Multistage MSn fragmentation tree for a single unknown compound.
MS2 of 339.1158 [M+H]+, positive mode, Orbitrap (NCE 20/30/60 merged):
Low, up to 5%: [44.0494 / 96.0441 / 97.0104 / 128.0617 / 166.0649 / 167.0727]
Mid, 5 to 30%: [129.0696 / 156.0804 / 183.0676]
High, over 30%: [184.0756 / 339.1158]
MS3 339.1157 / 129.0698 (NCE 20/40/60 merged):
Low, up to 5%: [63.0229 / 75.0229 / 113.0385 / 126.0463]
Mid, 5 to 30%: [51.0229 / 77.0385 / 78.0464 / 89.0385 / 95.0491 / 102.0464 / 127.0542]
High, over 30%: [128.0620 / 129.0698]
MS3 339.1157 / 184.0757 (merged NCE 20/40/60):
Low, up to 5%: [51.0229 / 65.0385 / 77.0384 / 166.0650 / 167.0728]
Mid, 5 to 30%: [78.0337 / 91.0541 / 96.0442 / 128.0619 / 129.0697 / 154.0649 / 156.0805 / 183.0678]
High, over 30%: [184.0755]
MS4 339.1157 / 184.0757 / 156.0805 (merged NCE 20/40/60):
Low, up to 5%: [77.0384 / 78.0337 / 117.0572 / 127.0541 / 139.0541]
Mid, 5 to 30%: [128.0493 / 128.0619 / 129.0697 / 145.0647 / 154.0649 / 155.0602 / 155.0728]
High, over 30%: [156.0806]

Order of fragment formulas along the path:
C19H19N2O2S+, minus C7H9NOS gives C12H10NO+, minus CO gives C11H10N+
Assigned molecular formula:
C19H18N2O2S
Structure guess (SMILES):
CN(Cc1cccnc1Oc1ccccc1)C(=O)Cc1cccs1
Compound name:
N-METHYL-N-[(2-PHENOXYPYRIDIN-3-YL)METHYL]-2-(THIOPHEN-2-YL)ACETAMIDE
